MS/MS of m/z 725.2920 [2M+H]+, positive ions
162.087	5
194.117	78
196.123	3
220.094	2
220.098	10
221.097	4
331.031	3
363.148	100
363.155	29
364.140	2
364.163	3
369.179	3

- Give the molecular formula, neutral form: C19H20F2N2O3
- Elemental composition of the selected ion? C38H41F4N4O6+
- Peak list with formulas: 194.117 C11H16NO2+
- Name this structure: N-[(3,5-difluorophenyl)methyl]-6,7-dimethoxy-1,2,3,4-tetrahydroisoquinoline-2-carboxamide
- Assigned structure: COc1cc2c(cc1OC)CN(C(=O)NCc1cc(F)cc(F)c1)CC2
- Instrument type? Bruker timsTOF Pro 2
- Collision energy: 40 eV
- CCS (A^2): 257.5
